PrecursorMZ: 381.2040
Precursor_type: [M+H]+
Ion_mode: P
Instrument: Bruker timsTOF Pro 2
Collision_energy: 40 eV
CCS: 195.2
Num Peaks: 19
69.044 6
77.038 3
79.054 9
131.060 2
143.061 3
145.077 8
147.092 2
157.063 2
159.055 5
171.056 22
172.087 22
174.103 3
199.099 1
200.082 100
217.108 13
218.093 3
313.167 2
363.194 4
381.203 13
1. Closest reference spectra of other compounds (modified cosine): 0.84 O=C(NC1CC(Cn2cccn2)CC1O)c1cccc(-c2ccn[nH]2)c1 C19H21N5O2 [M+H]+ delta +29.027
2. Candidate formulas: C12H26ClFN10O (+1.0 ppm), C20H24N6O2 (+1.7 ppm), C18H29N4O3P (-2.6 ppm), C17H25F5N4 (-8.5 ppm); 63 CHNOPSFCl formulas within 10 ppm
3. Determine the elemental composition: C20H24N6O2
4. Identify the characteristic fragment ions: 77.038 = phenyl
5. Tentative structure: CN(C)c1ncnc2cc(C(=O)NC3CC(Cn4cccn4)CC3O)ccc12
6. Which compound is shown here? rac-4-(dimethylamino)-N-[(1R,2R)-2-hydroxy-4-[(1H-pyrazol-1-yl)methyl]cyclopentyl]quinazoline-7-carboxamide
